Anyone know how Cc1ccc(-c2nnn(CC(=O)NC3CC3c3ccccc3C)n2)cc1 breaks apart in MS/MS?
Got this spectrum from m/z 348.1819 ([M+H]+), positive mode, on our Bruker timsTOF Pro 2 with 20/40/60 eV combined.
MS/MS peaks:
91.055:47[C7H7+] 103.055:8[C8H7+] 104.062:5[C8H8+] 105.071:18[C8H9+] 115.055:13[C9H7+] 116.062:9[C9H8+] 117.069:29[C9H9+] 118.066:32 119.086:99[C9H11+] 128.063:16[C10H8+] 129.071:23[C10H9+] 131.085:77[C10H11+] 145.078:24 146.097:36[C10H12N+] 174.102:20 202.098:6 292.181:12 305.166:13 320.176:7 348.182:100[C20H22N5O+]
Ion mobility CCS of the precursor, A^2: 196.3
